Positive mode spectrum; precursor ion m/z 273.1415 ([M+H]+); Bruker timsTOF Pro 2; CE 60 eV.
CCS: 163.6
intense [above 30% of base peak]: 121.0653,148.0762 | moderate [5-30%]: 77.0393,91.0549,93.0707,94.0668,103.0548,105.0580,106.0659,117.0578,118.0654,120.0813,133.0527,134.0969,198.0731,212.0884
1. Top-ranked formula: C13H18F2N2O2
2. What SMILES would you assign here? Cc1ccc(NC(CC)C(N)=O)cc1OCC(F)F
